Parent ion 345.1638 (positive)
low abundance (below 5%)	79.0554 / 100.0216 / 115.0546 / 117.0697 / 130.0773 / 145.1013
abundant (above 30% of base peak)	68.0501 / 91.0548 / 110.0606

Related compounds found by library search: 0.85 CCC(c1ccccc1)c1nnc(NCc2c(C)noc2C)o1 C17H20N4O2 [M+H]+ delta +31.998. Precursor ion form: [M+H]+. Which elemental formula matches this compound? C19H24N2O2S. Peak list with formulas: 117.0697 C9H9+; 115.0546 C9H7+; 110.0606 C6H8NO+; 91.0548 C7H7+; 68.0501 C4H6N+. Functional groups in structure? amide, thioether, benzene ring. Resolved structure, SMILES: Cc1noc(C)c1CSCC(=O)NCC1(c2ccccc2)CCC1. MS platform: Bruker timsTOF Pro 2. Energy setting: 60 eV. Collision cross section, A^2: 176.7.
